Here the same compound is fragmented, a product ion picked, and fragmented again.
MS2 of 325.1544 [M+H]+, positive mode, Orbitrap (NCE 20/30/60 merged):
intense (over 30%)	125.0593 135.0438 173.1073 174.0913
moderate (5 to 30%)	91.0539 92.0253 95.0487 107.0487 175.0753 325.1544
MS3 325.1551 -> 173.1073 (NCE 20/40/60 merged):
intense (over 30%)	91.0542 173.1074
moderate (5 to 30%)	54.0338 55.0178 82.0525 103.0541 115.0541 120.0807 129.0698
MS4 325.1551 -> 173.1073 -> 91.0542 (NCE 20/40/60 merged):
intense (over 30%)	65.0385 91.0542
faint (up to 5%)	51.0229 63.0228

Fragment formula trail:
C19H21N2O3+ -(C8H8O3)-> C11H13N2+ -(C4H6N2)-> C7H7+
formula: C19H20N2O3
smiles: COc1cccc(C(=O)NC2CCC(=O)NC2c2ccccc2)c1
